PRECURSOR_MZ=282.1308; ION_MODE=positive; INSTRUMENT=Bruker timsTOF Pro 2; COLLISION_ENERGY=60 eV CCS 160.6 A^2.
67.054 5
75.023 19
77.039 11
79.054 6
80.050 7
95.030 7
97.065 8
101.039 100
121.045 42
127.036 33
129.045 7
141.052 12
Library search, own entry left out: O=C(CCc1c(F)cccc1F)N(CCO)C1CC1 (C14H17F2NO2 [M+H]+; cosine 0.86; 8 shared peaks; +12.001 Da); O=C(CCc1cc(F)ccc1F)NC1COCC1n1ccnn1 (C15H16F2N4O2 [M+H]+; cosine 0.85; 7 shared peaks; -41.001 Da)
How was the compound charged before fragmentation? [M+H-H2O]+
Neutral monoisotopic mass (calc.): 299.1333
Formula: C15H19F2NO3
Indicative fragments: 77.039 = phenyl
Compound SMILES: O=C(CCc1cc(F)ccc1F)NCC1(O)CCOCC1
Exam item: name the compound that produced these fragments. 3-(2,5-difluorophenyl)-N-[(4-hydroxyoxan-4-yl)methyl]propanamide
